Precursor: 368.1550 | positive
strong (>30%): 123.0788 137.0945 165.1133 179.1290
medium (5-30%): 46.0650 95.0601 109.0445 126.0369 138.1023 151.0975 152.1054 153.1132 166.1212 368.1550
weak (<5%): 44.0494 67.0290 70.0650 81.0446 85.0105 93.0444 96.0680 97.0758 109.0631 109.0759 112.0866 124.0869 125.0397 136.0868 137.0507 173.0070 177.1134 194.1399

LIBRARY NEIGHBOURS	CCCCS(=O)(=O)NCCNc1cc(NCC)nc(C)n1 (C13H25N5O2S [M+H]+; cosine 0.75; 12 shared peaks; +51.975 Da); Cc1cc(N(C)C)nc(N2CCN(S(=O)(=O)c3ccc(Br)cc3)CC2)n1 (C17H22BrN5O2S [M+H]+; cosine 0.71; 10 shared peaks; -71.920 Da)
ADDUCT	[M+H]+
NEUTRAL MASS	367.1478
FORMULA	C16H22FN5O2S
PRECURSOR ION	C16H23FN5O2S+
FRAGMENTS	179.1290 C9H15N4+, 165.1133 C8H13N4+, 151.0975 C7H11N4+, 137.0945 C7H11N3+, 123.0788 C6H9N3+
SMILES	Cc1nc(NCCNS(=O)(=O)c2cc(F)ccc2C)cc(N(C)C)n1
INSTRUMENT	Orbitrap ID-X
COLLISION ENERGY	NCE 60
